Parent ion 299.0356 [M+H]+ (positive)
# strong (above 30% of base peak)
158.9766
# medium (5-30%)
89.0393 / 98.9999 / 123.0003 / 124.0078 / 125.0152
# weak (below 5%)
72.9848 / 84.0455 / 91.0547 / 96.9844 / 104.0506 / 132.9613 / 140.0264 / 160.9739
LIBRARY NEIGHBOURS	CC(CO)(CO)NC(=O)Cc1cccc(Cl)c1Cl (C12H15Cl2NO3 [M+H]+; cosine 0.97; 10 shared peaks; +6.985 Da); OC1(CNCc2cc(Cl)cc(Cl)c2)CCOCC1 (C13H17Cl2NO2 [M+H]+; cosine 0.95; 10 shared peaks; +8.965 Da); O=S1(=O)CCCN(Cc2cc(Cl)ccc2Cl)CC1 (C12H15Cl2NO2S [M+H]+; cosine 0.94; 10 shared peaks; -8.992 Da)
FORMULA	C13H12Cl2N2O2
FRAGMENTS	158.9766 C7H5Cl2+, 125.0152 C7H6Cl+, 124.0078 C7H5Cl+, 123.0003 C7H4Cl+, 89.0393 C7H5+
RDBE	8
NAME	2-(2,6-dichlorophenyl)-N-[(5-methyl-1,2-oxazol-4-yl)methyl]acetamide
SMILES	Cc1oncc1CNC(=O)Cc1c(Cl)cccc1Cl
INSTRUMENT	Bruker timsTOF Pro 2
COLLISION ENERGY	60 eV
CCS	165.2
